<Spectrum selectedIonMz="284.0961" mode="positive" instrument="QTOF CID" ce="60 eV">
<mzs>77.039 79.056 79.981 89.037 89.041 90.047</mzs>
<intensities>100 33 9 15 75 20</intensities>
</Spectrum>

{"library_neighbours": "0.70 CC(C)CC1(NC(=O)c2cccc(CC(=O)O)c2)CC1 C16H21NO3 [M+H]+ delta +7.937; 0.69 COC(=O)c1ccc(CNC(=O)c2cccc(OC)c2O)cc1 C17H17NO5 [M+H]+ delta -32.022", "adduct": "[M+H]+", "formula": "C13H17NO4S", "precursor_ion": "C13H18NO4S+", "fragments": "89.037 C7H5+; 79.056 C6H7+; 77.039 C6H5+", "smiles": "OC(=O)Cc1cccc(S(=O)(=O)NC(C)CC=C)c1", "name": "2-{3-[(pent-4-en-2-yl)sulfamoyl]phenyl}acetic acid"}
